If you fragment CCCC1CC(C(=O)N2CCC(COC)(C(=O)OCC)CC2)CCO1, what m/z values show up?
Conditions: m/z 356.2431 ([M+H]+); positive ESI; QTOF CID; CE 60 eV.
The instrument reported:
strong (>30%): 96.0817 142.0871
medium (5-30%): 156.1029 124.0764 79.0552 81.0705 170.1182 94.0657
